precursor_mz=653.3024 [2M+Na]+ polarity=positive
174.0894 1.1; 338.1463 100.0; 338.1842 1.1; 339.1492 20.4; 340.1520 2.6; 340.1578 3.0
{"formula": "C15H20F3N3O", "groups": "amide; piperidine; pyrazole; trifluoromethyl", "smiles": "O=C(c1cc(C(F)(F)F)n[nH]1)N1CCC2(CCCCC2)CC1", "instrument": "Bruker timsTOF Pro 2", "collision_energy": "60 eV", "ccs": "268.0"}
